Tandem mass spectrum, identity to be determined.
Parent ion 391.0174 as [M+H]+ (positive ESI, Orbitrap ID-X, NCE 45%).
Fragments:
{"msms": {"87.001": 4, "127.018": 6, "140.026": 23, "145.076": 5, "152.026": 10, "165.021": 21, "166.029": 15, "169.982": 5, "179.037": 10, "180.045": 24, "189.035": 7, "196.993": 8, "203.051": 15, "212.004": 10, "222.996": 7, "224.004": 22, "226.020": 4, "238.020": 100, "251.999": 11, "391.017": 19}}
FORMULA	C17H12Cl2N4OS
GROUPS	lactam; aniline nitrogen; benzene ring; aryl chloride
SMILES	c1cc(Cl)ccc1N1C=C2N(CC1=O)NC(=S)N2c1ccc(Cl)cc1
NAME	1,7-bis(4-chlorophenyl)-2-thioxo-1,2,3,7-tetrahydro[1,2,4]triazolo[1,5-a]pyrazin-6(5H)-one
